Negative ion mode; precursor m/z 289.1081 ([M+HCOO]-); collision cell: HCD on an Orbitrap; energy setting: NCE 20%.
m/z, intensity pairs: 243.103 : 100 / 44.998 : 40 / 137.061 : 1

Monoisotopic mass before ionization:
244.1099
Candidate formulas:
C15H16O3 (-0.2 ppm), C7H18ClFN4O2 (-1.4 ppm), C10H19F3OS (-4.0 ppm), C9H17N4O2P (+4.0 ppm), C12H17FO4 (-4.9 ppm); 9 CHNOPSFCl formulas within 5 ppm
Best-fit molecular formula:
C15H16O3
Hydrogen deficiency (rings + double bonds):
8
So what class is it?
Phenylpropanoids and polyketides / Stilbenes
What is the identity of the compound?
Batatasin IV
Identify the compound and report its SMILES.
COc1cc(O)cc(CCc2ccccc2O)c1
Known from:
Dioscorea alata, Dioscorea rotundata, among others
